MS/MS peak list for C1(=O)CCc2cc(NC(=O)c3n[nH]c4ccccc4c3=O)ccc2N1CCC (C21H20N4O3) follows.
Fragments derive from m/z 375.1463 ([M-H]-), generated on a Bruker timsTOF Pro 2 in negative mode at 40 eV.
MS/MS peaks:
above 30% of base peak | 145.041
5-30% | 375.146,304.097,117.046
below 5% | 303.089
Collision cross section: 199.6
